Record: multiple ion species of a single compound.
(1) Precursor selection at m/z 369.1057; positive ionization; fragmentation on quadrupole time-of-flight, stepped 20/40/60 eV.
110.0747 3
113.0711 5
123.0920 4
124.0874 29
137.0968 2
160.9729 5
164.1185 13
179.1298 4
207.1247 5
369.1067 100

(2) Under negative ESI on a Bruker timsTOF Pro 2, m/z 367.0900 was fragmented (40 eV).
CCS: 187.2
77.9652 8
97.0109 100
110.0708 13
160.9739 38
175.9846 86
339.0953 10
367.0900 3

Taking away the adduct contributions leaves 368.0984 from 369.1057 as [M+H]+; 368.0973 from 367.0900 as [M-H]-.
formula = C15H20N4O3S2
fragments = from the [M-H]- precursor, 339.0953 C14H19N4O2S2-; 175.9846 C5H6NO2S2-; 160.9739 C5H5O2S2-; 110.0708 C5H8N3-; 97.0109 C5H5S-
smiles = Cc1cc(N2CCCC(NS(=O)(=O)c3ccc(C)s3)C2=O)n(C)n1
